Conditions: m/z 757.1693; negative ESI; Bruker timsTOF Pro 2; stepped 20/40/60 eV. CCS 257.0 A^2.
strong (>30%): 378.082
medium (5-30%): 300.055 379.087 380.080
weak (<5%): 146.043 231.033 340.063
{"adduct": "[2M-H]-", "formula": "C18H16ClF2N3O2", "smiles": "NC(=O)C1(NC(=O)c2cncc(-c3ccc(Cl)cc3)c2)CC(C(F)F)C1"}
